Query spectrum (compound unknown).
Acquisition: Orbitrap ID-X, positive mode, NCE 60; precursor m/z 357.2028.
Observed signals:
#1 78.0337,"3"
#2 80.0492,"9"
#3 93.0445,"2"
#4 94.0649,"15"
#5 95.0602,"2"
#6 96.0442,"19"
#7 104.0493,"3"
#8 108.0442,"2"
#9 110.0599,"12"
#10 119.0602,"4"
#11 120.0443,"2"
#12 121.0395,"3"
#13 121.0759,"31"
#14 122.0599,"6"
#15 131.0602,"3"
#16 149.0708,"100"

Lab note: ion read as [M+H]+, so M = 357.2028 - 1.0073 = 356.1955 Da.
Formula: C18H24N6O2, -1.5 ppm, RDBE 10 (one of 26 candidates at 5 ppm).
Here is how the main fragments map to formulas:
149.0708 C8H9N2O+, loss of C10H16N4O
121.0759 C7H9N2+, loss of C11H16N4O2
110.0599 C6H8NO+, loss of C12H17N5O
96.0442 C5H6NO+, loss of C13H19N5O
80.0492 C5H6N+, loss of C13H19N5O2
Structure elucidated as c1cnc(N(C)C)c(C(=O)NCC2CCC(c3nc(C4CC4)n[nH]3)O2)c1; its formula is C18H24N6O2.
